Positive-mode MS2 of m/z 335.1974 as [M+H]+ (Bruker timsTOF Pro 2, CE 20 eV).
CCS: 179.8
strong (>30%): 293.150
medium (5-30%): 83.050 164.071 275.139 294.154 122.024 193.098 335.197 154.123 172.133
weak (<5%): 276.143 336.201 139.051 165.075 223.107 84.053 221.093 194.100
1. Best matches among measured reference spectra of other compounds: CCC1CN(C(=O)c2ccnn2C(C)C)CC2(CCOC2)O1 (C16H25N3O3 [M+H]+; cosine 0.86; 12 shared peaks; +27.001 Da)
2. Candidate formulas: C11H23F5N6 (-0.9 ppm), C18H26N2O4 (+2.6 ppm), C16H31FN2S2 (-3.4 ppm), C13H27ClN6O2 (+5.2 ppm), C17H29F2O2P (+8.4 ppm); 29 CHNOPSFCl formulas within 10 ppm
3. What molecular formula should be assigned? C18H26N2O4
4. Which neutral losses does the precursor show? C3H6 (propene) to 293.150
5. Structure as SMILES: CCC1CN(C(=O)c2cccnc2OC(C)C)CC2(CCOC2)O1
